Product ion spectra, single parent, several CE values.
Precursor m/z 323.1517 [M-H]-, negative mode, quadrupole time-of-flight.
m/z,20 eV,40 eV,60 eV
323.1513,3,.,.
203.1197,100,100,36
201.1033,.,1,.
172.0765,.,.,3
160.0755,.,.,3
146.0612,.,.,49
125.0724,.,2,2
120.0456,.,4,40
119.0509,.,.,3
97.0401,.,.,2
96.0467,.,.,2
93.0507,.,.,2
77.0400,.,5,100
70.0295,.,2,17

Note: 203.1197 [C12H15N2O-] is the top peak at low CE, replaced by 77.0400 [C6H5-] once the energy is high.
fragments	203.1197 C12H15N2O-, 146.0612 C9H8NO-, 120.0456 C7H6NO-, 77.0400 C6H5-, 70.0295 C3H4NO-
formula	C18H20N4O2
smiles	O=C(NC1CCN(C(=O)Nc2cccnc2)CC1)c1ccccc1
